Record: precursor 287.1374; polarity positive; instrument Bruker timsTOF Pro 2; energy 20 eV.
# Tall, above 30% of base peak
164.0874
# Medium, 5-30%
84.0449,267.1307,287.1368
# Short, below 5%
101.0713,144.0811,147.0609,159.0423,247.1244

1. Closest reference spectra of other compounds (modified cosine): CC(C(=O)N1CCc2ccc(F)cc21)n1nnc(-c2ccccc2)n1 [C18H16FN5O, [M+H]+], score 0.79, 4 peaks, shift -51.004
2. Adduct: [M+H]+
3. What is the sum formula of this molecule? C14H17F3N2O
4. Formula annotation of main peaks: 267.1307 C14H17F2N2O+, 164.0874 C10H11FN+, 84.0449 C4H6NO+
5. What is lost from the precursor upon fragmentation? FH (hydrogen fluoride) to 267.1307
6. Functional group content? urea, benzene ring, trifluoromethyl
7. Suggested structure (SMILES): CC(Cc1ccccc1C(F)(F)F)NC(=O)N1CCC1
